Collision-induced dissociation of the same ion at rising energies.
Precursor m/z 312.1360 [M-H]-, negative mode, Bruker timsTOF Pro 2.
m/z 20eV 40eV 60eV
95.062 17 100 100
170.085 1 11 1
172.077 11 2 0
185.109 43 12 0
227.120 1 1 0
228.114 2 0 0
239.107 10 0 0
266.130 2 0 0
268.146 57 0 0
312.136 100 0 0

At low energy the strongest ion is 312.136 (C17H18N3O3-), but at high energy 95.062 (C5H7N2-) outgrows it.
Assigned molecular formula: C17H19N3O3. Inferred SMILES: Cc1cc(C)n(Cc2ccc(C(=O)NC3(C(=O)O)CC3)cc2)n1.
